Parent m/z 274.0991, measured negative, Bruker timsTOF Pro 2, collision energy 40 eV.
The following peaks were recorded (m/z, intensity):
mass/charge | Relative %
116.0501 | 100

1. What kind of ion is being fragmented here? [M-H]-
2. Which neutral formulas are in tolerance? C17H13N3O (+1.9 ppm), C14H14FN3O2 (-2.3 ppm), C6H16ClF2N7O (-3.3 ppm), C8H19ClFN3O4 (+5.7 ppm); 22 CHNOPSFCl formulas within 10 ppm
3. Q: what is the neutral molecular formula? C17H13N3O
4. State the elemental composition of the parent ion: C17H12N3O-
5. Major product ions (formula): 116.0501 C8H6N-
6. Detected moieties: amide, nitrile, benzene ring, indole
7. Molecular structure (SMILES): N#CCc1ccc(NC(=O)c2c[nH]c3ccccc23)cc1
